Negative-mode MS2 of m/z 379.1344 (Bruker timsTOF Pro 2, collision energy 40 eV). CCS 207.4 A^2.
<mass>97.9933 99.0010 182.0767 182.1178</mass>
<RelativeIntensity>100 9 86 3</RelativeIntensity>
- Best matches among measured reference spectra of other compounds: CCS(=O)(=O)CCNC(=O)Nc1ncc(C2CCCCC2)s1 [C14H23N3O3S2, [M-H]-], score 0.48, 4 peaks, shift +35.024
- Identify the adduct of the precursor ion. [M-H]-
- Determine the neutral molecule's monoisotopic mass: 380.1419
- Possible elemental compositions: C19H20N6OS (-0.7 ppm), C16H29O6PS (-1.5 ppm), C14H24N2O10 (-3.7 ppm), C16H21ClF4N4 (+6.8 ppm), C17H23F3O6 (-7.9 ppm); 117 CHNOPSFCl formulas within 10 ppm
- Which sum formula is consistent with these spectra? C19H20N6OS
- Assigned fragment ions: 182.0767 C8H12N3S-, 99.0010 C3H3N2S-, 97.9933 C3H2N2S-
- Deduced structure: C1(Nc2nccs2)CCN(C(=O)Nc2cnc(-c3ccccc3)nc2)CC1
